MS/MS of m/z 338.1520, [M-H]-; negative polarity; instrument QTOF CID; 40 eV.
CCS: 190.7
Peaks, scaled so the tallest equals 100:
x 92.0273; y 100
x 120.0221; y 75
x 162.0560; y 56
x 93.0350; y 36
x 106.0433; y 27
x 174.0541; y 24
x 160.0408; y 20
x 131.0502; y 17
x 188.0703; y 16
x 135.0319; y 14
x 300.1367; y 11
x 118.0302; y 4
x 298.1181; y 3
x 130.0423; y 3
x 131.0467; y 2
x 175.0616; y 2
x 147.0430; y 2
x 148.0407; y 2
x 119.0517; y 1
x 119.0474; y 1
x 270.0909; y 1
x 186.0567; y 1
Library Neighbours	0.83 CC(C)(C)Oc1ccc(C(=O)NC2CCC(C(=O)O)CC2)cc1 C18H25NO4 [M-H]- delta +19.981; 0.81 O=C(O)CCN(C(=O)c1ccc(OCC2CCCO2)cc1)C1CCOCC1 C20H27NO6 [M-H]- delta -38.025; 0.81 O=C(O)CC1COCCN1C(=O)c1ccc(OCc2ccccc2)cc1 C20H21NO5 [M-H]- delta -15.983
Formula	C19H21N3O3
Fragments	300.1367 C16H18N3O3-; 188.0703 C11H10NO2-; 174.0541 C10H8NO2-; 162.0560 C9H8NO2-; 160.0408 C9H6NO2-; 135.0319 C7H5NO2-; 131.0502 C9H7O-; 93.0350 C6H5O-
Smiles	C#CCOc1ccc(C(=O)NC2CCOC(c3ccnn3C)C2)cc1
